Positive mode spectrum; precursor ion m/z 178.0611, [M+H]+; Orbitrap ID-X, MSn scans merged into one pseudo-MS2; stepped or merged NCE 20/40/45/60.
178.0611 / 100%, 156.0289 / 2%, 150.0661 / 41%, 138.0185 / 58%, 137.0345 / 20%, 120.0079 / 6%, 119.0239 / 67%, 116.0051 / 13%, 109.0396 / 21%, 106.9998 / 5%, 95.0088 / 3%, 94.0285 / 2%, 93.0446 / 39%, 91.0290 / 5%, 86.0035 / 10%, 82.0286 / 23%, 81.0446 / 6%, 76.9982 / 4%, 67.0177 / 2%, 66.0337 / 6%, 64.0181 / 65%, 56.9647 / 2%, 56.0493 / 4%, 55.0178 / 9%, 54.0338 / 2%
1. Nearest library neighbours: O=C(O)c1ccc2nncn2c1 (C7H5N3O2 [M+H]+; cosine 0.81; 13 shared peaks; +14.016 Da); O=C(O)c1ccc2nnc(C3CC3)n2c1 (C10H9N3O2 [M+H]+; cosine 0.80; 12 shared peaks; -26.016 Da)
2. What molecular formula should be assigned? C8H7N3O2
3. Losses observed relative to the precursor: CO (carbon monoxide) to 150.0661
4. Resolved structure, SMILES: Cc1nnc2ccc(C(=O)O)cn12
